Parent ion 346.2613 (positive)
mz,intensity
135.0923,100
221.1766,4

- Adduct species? [M+H]+
- Predicted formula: C19H31N5O
- Which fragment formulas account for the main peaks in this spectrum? 221.1766 C12H21N4+; 135.0923 C8H11N2+
- So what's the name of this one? N-cyclohexyl-4-[(5-cyclopropyl-1-methyl-1H-pyrazol-4-yl)methyl]piperazine-1-carboxamide
- Any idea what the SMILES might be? Cn1ncc(CN2CCN(C(=O)NC3CCCCC3)CC2)c1C1CC1
- Which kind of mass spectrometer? Bruker timsTOF Pro 2
- Collision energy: 20 eV
- CCS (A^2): 189.9
